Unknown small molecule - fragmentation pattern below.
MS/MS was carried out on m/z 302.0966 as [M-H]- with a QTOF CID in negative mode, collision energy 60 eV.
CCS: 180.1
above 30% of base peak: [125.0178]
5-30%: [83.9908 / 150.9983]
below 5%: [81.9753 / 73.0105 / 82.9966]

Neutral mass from [M-H]-: 302.0966 + 1.0073 = 303.1039 Da.
Elemental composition C15H17N3O2S (-0.9 ppm, RDBE 9), picked from 44 formulas within 10 ppm.
The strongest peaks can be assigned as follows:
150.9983 C6H3N2OS-, loss of C9H13NO
125.0178 C5H5N2S-, loss of C10H11NO2
83.9908 C3H2NS-, loss of C12H14N2O2
81.9753 C3NS-, loss of C12H16N2O2
Record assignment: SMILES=Cc1cccc(CNC(=O)Nc2nc3c(s2)COCC3)c1; formula=C15H17N3O2S
